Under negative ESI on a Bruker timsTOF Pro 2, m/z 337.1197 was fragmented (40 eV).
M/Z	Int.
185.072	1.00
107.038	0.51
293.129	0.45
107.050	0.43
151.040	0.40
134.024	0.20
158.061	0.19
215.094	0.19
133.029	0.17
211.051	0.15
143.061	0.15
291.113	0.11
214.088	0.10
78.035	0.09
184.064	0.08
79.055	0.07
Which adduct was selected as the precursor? [M-H]-
Empirical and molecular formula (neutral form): C19H18N2O4
Groups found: carboxylic acid, amide, benzene ring, pyridine
Predicted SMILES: O=C(O)C1CC=CCC1C(=O)Nc1ccc(Oc2ccncc2)cc1
